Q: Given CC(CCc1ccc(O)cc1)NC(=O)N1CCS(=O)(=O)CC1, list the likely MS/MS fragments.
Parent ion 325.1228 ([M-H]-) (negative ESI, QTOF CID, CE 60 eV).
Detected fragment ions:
Dominant (over 30%) at m/z 63.963 [O2S-]; 78.986 [CH3O2S-]; 106.042 [C7H6O-]; 119.050 [C8H7O-]; 164.107 [C10H14NO-].
Intermediate (5 to 30%) at m/z 90.987 [C2H3O2S-]; 121.065 [C8H9O-]; 147.080 [C10H11O-].
CCS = 173.4
